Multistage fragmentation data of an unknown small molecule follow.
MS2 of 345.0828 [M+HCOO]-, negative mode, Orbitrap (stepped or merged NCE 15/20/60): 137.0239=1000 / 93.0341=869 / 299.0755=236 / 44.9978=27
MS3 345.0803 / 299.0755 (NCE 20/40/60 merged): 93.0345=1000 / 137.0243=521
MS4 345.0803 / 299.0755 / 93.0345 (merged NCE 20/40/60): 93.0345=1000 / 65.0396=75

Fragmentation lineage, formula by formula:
C14H17O10-, minus CH2O2 gives C13H15O8-, minus C7H10O7 gives C6H5O-
FORMULA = C13H16O8
CLASS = Organooxygen compounds / Carbohydrates and carbohydrate conjugates
NP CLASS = Shikimates and Phenylpropanoids; Phenolic acids (C6-C1); Simple phenolic acids
NAME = 4-(beta-D-glucosyloxy)benzoic acid
SMILES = C1(O)C(O)C(CO)OC(Oc2ccc(C(=O)O)cc2)C1O
REPORTED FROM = Pinus densiflora, Picea abies and others
